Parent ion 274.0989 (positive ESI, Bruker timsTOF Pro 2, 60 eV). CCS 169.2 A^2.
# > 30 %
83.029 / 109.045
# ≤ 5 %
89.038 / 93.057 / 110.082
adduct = [M+H]+
neutral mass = 273.0914
candidate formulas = C8H20ClN3O3S (+0.9 ppm), C14H12FN3O2 (+1.0 ppm), C17H11N3O (+5.2 ppm); 29 CHNOPSFCl formulas within 10 ppm
formula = C14H12FN3O2
fragments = 109.045 C7H6F+
diagnostic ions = 109.045 = fluorobenzyl
smiles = NC(=O)c1ccc(C(=O)NCc2ccc(F)cc2)nc1
